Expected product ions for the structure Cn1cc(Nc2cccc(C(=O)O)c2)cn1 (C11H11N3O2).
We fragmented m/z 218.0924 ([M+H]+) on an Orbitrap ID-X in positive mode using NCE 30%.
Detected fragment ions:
mz,intensity
44.050,508
71.060,281
131.060,80
133.076,42
145.076,177
146.084,59
148.039,200
158.071,74
159.055,123
172.087,384
173.095,999
174.103,41
177.066,77
191.081,57
200.082,434
218.092,231
